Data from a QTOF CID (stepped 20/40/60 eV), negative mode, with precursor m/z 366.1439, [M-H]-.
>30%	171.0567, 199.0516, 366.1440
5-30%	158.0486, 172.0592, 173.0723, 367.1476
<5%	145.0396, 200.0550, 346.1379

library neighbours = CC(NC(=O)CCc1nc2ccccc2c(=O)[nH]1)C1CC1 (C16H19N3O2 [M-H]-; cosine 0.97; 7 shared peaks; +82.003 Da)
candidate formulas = C18H20F3N3O2 (+1.1 ppm), C15H21F4N3O3 (-2.0 ppm), C13H23F2N5O3S (+6.0 ppm), C10H21F4N5O5 (+9.0 ppm); 76 CHNOPSFCl formulas within 10 ppm
formula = C18H20F3N3O2
smiles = O=C(CCc1nc2ccccc2c(=O)[nH]1)NC1CCCC(C(F)(F)F)C1
